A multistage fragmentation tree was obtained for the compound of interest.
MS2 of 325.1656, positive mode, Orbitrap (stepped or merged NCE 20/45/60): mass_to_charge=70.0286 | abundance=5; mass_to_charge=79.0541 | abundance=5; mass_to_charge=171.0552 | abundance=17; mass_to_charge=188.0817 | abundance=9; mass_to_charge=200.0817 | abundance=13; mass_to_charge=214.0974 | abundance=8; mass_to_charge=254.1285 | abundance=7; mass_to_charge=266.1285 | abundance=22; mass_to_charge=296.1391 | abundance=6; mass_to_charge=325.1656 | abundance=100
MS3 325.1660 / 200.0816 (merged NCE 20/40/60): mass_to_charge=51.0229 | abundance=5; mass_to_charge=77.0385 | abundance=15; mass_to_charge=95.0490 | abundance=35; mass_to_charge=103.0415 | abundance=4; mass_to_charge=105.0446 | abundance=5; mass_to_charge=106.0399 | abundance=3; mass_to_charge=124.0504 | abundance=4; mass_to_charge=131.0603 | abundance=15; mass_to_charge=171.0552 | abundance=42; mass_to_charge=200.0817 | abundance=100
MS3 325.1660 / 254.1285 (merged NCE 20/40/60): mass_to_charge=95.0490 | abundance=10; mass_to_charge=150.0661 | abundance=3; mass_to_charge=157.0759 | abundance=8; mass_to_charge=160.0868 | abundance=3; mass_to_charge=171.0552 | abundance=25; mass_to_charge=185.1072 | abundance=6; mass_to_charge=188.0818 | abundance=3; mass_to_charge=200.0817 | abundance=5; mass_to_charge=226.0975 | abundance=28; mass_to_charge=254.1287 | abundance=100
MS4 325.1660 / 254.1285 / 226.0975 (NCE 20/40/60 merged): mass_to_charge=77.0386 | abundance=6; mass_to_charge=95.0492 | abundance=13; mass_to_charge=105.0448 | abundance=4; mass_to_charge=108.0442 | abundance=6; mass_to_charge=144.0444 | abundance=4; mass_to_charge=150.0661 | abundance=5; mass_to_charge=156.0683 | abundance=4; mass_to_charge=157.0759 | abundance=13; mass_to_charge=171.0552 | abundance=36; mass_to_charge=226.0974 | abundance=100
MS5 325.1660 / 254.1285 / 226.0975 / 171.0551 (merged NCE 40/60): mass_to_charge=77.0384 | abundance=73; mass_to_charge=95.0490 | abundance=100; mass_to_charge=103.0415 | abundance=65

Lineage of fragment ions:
C18H21N4O2+, minus C7H11NO gives C11H10N3O+
C18H21N4O2+, minus C3H5NO gives C15H16N3O+, minus C2H4 gives C13H12N3O+, minus C3H5N gives C10H7N2O+
Adduct: [M+H]+
Formula: C18H20N4O2
Smiles: c1ccccc1Oc1ccnc(N2CCCC3(CNC(=O)C3)C2)n1
